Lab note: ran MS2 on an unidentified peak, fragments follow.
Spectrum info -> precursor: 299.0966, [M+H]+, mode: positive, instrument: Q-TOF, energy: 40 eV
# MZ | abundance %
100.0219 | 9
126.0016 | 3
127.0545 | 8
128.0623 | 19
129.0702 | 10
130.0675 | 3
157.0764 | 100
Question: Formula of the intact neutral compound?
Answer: C15H14N4OS
Question: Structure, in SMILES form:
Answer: O=C(NCc1ccc(-c2ccn[nH]2)cc1)c1cnc(C)s1
Question: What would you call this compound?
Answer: 2-methyl-N-{[4-(1H-pyrazol-5-yl)phenyl]methyl}-1,3-thiazole-5-carboxamide
